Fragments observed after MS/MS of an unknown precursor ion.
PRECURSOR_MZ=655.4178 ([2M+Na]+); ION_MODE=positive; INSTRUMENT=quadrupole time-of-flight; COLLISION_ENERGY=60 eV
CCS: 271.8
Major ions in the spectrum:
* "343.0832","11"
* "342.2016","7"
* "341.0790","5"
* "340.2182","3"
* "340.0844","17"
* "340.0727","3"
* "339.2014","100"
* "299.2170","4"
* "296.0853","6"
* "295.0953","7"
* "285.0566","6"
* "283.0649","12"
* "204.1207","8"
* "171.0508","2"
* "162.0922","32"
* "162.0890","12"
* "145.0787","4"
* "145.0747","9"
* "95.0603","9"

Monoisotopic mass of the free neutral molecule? 316.2151. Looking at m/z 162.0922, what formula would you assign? C10H12NO+. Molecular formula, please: C19H28N2O2. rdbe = 7. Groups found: amide; alcohol; aniline nitrogen; benzene ring; piperidine. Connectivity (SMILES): C12(O)CCCCC1CN(C(=O)c1cccc(NC(C)C)c1)CC2.
